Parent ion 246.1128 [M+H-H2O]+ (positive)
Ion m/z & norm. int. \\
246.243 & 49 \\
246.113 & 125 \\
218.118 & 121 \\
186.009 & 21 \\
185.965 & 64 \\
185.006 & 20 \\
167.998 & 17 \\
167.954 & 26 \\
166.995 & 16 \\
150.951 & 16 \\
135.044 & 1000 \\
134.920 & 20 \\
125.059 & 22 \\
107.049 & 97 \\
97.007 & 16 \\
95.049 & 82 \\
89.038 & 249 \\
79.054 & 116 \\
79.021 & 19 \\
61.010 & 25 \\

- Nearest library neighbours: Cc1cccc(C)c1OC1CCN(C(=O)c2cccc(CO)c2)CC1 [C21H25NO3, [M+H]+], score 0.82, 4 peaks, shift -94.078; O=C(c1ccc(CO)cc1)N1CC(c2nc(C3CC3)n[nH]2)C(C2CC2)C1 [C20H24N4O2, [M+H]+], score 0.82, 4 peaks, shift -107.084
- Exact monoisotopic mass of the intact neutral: 263.1158
- Formula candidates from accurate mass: C14H17NO4 (+1.3 ppm), C7H17N7O2S (-1.4 ppm), C12H19F2NOS (+2.1 ppm), C11H18FNO5 (-3.1 ppm); 7 CHNOPSFCl formulas within 5 ppm
- Formula: C14H17NO4
- Annotated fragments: 218.118 C13H16NO2+; 135.044 C8H7O2+; 89.038 C7H5+
- What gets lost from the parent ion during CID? CO (carbon monoxide) to 218.118
- Enter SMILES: O=C(NCC1(C(=O)O)CCC1)c1ccc(CO)cc1
- Instrument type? Orbitrap ID-X
- Which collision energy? stepped or merged NCE 20/30/60
